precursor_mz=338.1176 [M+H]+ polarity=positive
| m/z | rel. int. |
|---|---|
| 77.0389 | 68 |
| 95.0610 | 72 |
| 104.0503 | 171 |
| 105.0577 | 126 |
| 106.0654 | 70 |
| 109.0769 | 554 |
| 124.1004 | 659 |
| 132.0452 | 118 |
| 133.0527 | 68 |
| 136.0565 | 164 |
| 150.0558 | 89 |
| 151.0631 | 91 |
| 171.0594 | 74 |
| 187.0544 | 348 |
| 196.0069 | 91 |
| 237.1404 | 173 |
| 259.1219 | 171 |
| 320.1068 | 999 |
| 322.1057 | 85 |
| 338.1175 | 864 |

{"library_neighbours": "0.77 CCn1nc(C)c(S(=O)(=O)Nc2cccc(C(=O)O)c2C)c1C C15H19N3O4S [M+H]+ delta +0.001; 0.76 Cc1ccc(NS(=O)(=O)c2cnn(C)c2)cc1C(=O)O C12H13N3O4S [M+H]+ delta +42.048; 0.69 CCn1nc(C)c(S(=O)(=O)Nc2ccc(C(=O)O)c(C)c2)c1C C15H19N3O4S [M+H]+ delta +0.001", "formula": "C15H19N3O4S", "rdbe": "8", "smiles": "CCn1nc(C)c(S(=O)(=O)Nc2ccc(C)c(C(=O)O)c2)c1C", "instrument": "Bruker timsTOF Pro 2", "collision_energy": "stepped 20/40/60 eV", "ccs": "171.6"}
